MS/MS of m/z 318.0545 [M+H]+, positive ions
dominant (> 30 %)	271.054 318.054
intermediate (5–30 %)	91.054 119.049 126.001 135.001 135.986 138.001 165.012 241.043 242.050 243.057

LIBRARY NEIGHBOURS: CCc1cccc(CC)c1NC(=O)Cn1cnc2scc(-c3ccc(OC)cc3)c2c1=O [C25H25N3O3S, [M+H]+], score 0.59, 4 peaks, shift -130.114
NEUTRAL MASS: 317.0470
FORMULA: C14H11N3O4S
FRAGMENTS: 271.054 C14H11N2O2S+; 243.057 C13H11N2OS+; 241.043 C13H9N2OS+
GROUPS: methoxy, nitro, benzene ring, thiophene, pyrimidine
SMILES: COc1cc(Cc2nc3ccsc3c(=O)[nH]2)ccc1[N+](=O)[O-]
INSTRUMENT: Bruker timsTOF Pro 2
COLLISION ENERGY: 20/40/60 eV combined
CCS: 174.6
